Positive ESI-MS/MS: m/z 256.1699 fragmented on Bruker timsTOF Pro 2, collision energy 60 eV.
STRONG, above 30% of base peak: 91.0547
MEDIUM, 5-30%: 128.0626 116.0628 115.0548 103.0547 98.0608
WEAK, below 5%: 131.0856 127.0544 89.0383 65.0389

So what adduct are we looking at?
[M+H-CH3OH]+
Write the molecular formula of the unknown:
C18H25NO2
Putative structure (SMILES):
COCCC1(C(=O)NCC2CC2c2ccccc2)CCC1
What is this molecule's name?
1-(2-methoxyethyl)-N-[(2-phenylcyclopropyl)methyl]cyclobutane-1-carboxamide
